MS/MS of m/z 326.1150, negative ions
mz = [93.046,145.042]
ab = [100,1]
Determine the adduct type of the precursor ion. [M-H]-
So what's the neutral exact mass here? 327.1219
Formulas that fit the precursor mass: C17H17N3O4 (+1.1 ppm), C12H20F3N3O2S (-1.7 ppm), C12H26ClN3OS2 (+5.2 ppm), C10H14FN9O3 (+5.8 ppm), C7H18ClF4N7O (+7.7 ppm); 52 CHNOPSFCl formulas within 10 ppm
Which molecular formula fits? C17H17N3O4
Precursor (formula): C17H16N3O4-
Determine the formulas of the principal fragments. 93.046 C5H5N2-
Identify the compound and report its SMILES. COC(=O)c1cccc(C(=O)NCCC(=O)Nc2ccccn2)c1
Structure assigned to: methyl 3-({2-[(pyridin-2-yl)carbamoyl]ethyl}carbamoyl)benzoate
Which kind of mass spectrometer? Bruker timsTOF Pro 2
Which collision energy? 60 eV
Collision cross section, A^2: 178.9
